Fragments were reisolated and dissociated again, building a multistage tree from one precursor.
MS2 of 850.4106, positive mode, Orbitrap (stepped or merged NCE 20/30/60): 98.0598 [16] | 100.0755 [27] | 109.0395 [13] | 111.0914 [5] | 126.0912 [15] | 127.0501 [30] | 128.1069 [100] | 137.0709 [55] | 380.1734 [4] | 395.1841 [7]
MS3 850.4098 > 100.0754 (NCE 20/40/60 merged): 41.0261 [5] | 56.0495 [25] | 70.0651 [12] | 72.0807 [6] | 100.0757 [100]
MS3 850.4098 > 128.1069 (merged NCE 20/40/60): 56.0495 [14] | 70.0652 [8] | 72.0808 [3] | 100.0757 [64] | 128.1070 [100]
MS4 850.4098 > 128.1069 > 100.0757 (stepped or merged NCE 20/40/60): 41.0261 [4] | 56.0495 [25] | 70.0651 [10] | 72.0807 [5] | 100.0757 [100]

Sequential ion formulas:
C42H52N13O7+ -(C37H42N12O6)-> C5H10NO+
C42H52N13O7+ -(C35H38N12O6)-> C7H14NO+ -(C2H4)-> C5H10NO+
Q: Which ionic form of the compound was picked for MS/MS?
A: [M+H]+
Q: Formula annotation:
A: C42H51N13O7
Q: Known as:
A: diABZI STING agonist-1
Q: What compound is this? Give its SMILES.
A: CCn1nc(C)cc1C(=O)Nc1nc2cc(C(N)=O)cc(OC)c2n1CC=CCn1c(NC(=O)c2cc(C)nn2CC)nc2cc(C(N)=O)cc(OCCCN3CCOCC3)c21
